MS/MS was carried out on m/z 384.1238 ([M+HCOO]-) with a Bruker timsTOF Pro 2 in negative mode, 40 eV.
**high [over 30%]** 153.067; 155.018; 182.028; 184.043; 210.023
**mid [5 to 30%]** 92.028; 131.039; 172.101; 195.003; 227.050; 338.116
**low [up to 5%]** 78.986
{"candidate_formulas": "C15H21N3O4S (+0.9 ppm), C15H19ClFN5O (-1.8 ppm), C10H21F4N3O3S (+4.8 ppm), C11H22F4NO4P (+9.8 ppm); 59 CHNOPSFCl formulas within 10 ppm", "formula": "C15H21N3O4S", "smiles": "CN1CCCC(NC(=O)NCc2cccc(S(C)(=O)=O)c2)C1=O", "name": "1-[(3-methanesulfonylphenyl)methyl]-3-(1-methyl-2-oxopiperidin-3-yl)urea"}
